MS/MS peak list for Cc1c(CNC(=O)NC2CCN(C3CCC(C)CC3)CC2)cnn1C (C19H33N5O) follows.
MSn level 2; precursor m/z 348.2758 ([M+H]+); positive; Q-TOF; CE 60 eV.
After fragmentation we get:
pico 82.065 intens. 2 [C5H8N+]
pico 84.081 intens. 13 [C5H10N+]
pico 97.077 intens. 32 [C5H9N2+]
pico 109.077 intens. 100 [C6H9N2+]
pico 127.087 intens. 6 [C6H11N2O+]
Ion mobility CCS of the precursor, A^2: 189.7
